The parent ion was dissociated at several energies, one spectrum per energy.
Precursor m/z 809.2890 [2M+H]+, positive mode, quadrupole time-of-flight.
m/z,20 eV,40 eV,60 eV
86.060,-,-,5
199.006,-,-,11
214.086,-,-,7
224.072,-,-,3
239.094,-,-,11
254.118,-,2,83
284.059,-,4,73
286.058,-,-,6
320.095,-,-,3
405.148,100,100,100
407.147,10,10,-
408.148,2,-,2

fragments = 284.059 C12H14NO5S+; 254.118 C16H16NO2+; 199.006 C8H7O4S+
formula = C20H24N2O5S
smiles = COc1ccc(S(=O)(=O)N2CCOCC2)cc1C(=O)Nc1cc(C)cc(C)c1
